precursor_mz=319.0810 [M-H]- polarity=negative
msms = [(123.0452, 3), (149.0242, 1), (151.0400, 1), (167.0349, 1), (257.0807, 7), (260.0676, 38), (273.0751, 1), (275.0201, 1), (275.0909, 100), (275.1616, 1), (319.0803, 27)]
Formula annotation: C16H16O7. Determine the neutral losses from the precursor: CO2 (carbon dioxide) to 275.0909. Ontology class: Benzene and substituted derivatives / Diphenylethers. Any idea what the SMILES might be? Cc1cc(O)c(C(=O)O)c(Oc2c(O)cc(OC)cc2CO)c1. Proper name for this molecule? barceloneic acid A. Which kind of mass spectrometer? Orbitrap ID-X. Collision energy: 20% (normalized).
